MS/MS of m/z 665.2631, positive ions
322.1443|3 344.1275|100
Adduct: [2M+Na]+
Formula: C20H19NO3
Rdbe: 12
Instrument: Bruker timsTOF Pro 2
Collision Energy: 20 eV
Ccs: 223.8
